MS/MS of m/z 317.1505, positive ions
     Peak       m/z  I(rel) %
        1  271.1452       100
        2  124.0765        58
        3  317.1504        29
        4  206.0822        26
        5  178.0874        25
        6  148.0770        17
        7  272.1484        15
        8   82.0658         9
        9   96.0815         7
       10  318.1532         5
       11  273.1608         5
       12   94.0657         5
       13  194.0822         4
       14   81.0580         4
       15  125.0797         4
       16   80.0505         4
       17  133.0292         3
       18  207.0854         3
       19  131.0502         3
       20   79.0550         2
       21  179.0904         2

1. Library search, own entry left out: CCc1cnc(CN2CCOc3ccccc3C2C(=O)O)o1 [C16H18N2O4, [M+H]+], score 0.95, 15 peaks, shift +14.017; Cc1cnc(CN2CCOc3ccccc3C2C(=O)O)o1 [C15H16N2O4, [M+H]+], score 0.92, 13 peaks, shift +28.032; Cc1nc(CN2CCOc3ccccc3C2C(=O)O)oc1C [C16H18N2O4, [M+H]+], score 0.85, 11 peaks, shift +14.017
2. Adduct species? [M+H]+
3. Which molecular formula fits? C17H20N2O4
4. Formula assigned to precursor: C17H21N2O4+
5. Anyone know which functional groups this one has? carboxylic acid, tertiary amine, benzene ring
6. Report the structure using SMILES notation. CC(C)c1cnc(CN2CCOc3ccccc3C2C(=O)O)o1
7. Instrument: Bruker timsTOF Pro 2
8. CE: stepped 20/40/60 eV
9. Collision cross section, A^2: 174.7
